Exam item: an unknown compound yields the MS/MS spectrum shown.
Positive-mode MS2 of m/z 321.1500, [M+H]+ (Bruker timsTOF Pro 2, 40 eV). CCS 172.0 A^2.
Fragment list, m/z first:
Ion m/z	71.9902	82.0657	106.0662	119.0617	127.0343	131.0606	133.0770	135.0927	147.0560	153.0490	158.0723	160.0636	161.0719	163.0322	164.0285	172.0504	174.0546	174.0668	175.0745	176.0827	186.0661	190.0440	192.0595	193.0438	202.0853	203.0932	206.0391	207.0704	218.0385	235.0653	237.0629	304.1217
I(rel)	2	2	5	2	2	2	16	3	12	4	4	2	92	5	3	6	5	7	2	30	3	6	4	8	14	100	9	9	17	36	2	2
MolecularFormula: C14H20N6OS. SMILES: CC(C)c1nsc(NCC2CCn3ncc(C(N)=O)c3C2)n1.
